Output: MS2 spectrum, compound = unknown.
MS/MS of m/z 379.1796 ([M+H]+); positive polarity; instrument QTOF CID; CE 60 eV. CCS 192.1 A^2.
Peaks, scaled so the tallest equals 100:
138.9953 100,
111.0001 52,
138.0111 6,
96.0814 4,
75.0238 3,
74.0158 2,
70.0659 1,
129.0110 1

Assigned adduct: [M+H]+. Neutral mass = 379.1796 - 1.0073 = 378.1723 Da.
Exam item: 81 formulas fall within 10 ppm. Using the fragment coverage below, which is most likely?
C18H26N4O3S -0.6 ppm, 100%
C15H24F2N4O5 +2.2 ppm, 100%
C11H26N10OS2 -2.4 ppm, 100%
C20H27ClN2O3 +3.4 ppm, 100%
C20H27ClN2O3 and C18H26N4O3S explain the fragments about equally well. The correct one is C20H27ClN2O3 (+3.4 ppm, RDBE 8).
Major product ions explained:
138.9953 C7H4ClO+, loss of C13H24N2O2
138.0111 C7H5ClN+, loss of C13H23NO3
111.0001 C6H4Cl+, loss of C14H24N2O3
96.0814 C6H10N+, loss of C14H18ClNO3
75.0238 C6H3+, loss of C14H25ClN2O3
So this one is 4-chloro-N-{1-[2-(cyclopropylmethoxy)propanoyl]pyrrolidin-3-yl}-N-ethylbenzamide, C20H27ClN2O3, with SMILES CCN(C(=O)c1ccc(Cl)cc1)C1CCN(C(=O)C(C)OCC2CC2)C1.
The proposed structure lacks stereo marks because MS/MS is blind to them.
